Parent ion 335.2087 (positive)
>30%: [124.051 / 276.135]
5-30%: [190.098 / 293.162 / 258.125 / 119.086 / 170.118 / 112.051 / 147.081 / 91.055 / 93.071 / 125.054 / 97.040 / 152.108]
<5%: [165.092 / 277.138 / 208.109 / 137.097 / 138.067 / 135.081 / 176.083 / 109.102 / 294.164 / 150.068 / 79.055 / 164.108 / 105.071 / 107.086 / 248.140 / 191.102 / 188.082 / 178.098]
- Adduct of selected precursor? [M+H]+
- Candidate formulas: C10H26N10OS (+0.7 ppm), C17H26N4O3 (+2.8 ppm), C12H26F4N4O2 (+6.7 ppm), C22H26N2O (-9.2 ppm); 19 CHNOPSFCl formulas within 10 ppm
- Formula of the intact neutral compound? C17H26N4O3
- Which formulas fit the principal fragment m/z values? 276.135 C14H18N3O3+, 190.098 C10H12N3O+, 124.051 C5H6N3O+
- Index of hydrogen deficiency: 7
- What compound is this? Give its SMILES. CC(C)Oc1nccnc1N1CCC(C2OCCC2C(N)=O)CC1
- Instrument: Bruker timsTOF Pro 2
- Energy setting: 40 eV
- CCS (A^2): 177.5
